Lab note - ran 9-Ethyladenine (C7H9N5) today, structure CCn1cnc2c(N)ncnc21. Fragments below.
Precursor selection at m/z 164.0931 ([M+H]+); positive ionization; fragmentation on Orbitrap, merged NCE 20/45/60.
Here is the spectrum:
[67.0289, 2]  [92.0242, 4]  [94.0398, 5]  [119.0352, 21][C5H3N4+]  [136.0617, 59][C5H6N5+]  [164.0932, 100][C7H10N5+]
